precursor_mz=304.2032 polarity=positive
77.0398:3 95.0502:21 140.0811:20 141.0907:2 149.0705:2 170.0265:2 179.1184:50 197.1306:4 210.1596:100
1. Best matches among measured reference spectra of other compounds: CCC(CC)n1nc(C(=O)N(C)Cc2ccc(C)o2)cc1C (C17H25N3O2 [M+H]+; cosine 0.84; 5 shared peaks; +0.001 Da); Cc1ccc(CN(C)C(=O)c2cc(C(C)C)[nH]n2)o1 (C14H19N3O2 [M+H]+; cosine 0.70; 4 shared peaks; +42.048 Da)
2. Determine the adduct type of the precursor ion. [M+H]+
3. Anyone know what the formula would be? C17H25N3O2
4. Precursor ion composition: C17H26N3O2+
5. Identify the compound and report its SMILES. CCC(CC)n1nc(C(=O)N(C)Cc2ccoc2C)cc1C
6. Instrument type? Bruker timsTOF Pro 2
7. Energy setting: 20 eV
8. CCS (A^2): 256.2
